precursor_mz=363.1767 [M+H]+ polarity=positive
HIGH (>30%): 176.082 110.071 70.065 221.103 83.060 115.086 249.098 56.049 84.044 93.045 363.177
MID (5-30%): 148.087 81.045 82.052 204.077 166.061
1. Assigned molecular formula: C16H22N6O4
2. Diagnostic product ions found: 110.071 = histidine immonium; 70.065 = pyrrolinium (proline/pyrrolidine immonium)
3. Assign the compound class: Amino acids, peptides, and analogues
4. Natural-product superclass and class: Amino acids and Peptides / Small peptides / Tripeptides
5. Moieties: amide; lactam; pyrrolidine; imidazole
6. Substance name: protirelin
7. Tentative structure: O=C1CCC(C(=O)NC(Cc2cnc[nH]2)C(=O)N2CCCC2C(N)=O)N1
8. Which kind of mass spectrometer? Orbitrap ID-X, MSn scans merged into one pseudo-MS2
9. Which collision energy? merged NCE 20/30/40/60
